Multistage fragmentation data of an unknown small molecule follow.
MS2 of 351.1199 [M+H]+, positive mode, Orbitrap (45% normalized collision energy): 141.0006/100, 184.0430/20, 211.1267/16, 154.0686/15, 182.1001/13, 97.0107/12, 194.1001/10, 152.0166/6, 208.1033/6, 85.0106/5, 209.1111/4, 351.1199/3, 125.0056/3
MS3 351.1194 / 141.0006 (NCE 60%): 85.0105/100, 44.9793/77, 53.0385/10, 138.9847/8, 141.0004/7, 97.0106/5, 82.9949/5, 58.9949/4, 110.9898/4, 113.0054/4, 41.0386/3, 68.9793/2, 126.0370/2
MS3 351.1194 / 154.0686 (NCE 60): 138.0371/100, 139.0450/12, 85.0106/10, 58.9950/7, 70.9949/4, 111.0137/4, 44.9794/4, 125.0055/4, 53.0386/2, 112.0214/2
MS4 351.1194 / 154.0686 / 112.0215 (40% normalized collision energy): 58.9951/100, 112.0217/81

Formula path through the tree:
C17H23N2O2S2+, minus C11H18N2S gives C6H5O2S+
C17H23N2O2S2+, minus C9H11NO2S gives C8H12NS+, minus C3H6 gives C5H6NS+
Q: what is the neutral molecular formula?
C17H22N2O2S2
Report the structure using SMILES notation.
CC(C)c1csc(C2CCCN(Cc3ccsc3C(=O)O)C2)n1
